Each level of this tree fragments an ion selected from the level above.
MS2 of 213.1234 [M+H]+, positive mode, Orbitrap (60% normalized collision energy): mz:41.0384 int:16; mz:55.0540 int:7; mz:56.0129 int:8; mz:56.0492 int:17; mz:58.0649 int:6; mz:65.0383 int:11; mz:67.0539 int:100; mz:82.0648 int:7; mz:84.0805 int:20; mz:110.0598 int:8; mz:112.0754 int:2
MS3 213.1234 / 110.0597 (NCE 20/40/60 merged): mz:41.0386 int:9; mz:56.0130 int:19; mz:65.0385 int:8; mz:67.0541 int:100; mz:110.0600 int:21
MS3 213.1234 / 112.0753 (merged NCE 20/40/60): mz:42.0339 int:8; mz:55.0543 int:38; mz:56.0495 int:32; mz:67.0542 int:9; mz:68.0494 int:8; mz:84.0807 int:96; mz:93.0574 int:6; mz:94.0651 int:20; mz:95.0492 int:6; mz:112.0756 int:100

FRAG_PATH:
C10H17N2O3+, minus C4H9NO2 gives C6H8NO+
C10H17N2O3+, minus C4H7NO2 gives C6H10NO+
- Give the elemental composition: C10H16N2O3
- Molecular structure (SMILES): O=C(O)C1CCN(C(=O)NC2CC2)CC1
